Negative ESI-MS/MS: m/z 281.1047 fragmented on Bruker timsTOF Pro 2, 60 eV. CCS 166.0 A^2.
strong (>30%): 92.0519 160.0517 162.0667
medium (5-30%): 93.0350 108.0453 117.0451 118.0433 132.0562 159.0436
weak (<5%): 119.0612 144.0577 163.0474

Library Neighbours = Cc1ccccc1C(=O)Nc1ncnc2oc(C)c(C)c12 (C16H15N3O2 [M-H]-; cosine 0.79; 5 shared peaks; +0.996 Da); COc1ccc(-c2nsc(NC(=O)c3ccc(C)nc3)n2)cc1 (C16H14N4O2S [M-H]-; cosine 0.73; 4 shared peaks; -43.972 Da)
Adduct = [M-H]-
Formula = C15H14N4O2
Smiles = n1cnc2oc(C)c(C)c2c1NC(=O)c1cccnc1C
